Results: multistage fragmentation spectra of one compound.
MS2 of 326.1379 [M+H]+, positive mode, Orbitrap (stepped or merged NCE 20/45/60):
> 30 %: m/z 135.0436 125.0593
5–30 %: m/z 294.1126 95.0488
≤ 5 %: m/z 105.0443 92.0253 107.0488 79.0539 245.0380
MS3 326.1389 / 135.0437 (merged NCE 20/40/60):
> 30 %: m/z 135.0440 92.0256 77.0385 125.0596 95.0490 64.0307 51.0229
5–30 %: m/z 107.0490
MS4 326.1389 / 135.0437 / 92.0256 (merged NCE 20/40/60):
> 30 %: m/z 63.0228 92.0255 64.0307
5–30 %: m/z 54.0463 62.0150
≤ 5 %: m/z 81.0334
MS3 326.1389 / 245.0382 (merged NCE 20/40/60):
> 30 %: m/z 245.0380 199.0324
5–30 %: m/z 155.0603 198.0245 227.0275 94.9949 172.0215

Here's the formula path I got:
C19H20NO4+, minus C11H13NO2 gives C8H7O2+, minus C2H3O gives C6H4O+
FORMULA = C19H19NO4
NAME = N-[2-(1-benzofuran-2-yl)-2-methoxyethyl]-3-methoxybenzamide
SMILES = COc1cccc(C(=O)NCC(OC)c2cc3ccccc3o2)c1
